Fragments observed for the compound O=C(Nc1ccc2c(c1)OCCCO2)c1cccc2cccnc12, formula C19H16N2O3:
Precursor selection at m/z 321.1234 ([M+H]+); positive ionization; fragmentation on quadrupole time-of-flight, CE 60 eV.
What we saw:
75.0230 <2> <C6H3+>;
77.0384 <7> <C6H5+>;
79.0178 <2> <C5H3O+>;
101.0389 <16> <C8H5+>;
107.0128 <4> <C6H3O2+>;
128.0499 <100> <C9H6N+>;
156.0448 <22> <C10H6NO+>
